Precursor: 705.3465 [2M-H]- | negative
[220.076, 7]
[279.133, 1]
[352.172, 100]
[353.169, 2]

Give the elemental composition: C17H27N3O3S. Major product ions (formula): 220.076 C7H14N3O3S-. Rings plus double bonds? 6. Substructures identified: amide, sulfonamide, benzene ring, piperidine. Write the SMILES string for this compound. Cc1ccccc1CC(C)N(C)C(=O)C1CCN(S(N)(=O)=O)CC1. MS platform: Bruker timsTOF Pro 2. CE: 40 eV. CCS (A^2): 265.2.
